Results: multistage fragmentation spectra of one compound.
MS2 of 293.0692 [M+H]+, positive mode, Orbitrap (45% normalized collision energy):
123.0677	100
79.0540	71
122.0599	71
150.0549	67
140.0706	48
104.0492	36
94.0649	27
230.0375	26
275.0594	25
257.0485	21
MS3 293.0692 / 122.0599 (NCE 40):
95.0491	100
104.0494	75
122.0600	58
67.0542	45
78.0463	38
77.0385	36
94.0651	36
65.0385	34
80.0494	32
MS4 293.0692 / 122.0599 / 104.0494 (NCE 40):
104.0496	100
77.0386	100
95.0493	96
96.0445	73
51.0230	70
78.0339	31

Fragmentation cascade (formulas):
C14H14ClN2O3+, minus C7H6ClNO2 gives C7H8NO+, minus H2O gives C7H6N+
So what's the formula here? C14H13ClN2O3
Proposed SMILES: CCc1cc(C(=O)Nc2ccc(Cl)cc2O)cc(=O)[nH]1
